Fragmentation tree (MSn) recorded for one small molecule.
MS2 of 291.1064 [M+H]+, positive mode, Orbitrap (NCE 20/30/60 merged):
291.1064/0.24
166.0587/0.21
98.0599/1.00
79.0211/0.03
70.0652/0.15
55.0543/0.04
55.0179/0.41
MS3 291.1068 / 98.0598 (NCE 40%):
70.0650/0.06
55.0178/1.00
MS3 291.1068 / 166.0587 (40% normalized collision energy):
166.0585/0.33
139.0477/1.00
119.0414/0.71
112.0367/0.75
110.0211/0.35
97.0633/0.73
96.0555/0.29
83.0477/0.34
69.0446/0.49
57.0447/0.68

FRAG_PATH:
C11H14F3N4O2+, minus C6H6F3N3O gives C5H8NO+
C11H14F3N4O2+, minus C6H7NO2 gives C5H7F3N3+
Question: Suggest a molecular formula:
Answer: C11H13F3N4O2
Question: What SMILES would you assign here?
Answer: C1(C(=O)Nc2cnn(CC(F)(F)F)c2)CCCC(=O)N1
